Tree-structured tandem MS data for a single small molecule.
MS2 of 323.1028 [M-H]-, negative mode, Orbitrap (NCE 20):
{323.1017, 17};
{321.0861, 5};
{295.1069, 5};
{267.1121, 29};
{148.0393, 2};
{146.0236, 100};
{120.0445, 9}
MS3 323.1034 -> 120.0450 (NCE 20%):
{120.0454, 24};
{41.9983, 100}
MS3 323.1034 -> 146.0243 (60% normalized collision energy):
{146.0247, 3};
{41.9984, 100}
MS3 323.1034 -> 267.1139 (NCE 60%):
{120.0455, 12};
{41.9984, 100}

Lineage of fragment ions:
C18H15N2O4- -(C11H9NO3)-> C7H6NO-
C18H15N2O4- -(C10H11NO2)-> C8H4NO2-
C18H15N2O4- -(C2O2)-> C16H15N2O2-
1. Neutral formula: C18H16N2O4
2. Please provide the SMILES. O=C1c2ccccc2C(O)N1CCN1C(=O)c2ccccc2C1O
3. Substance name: 2,2'-ethane-1,2-diylbis(3-hydroxy-2,3-dihydro-1H-isoindol-1-one)
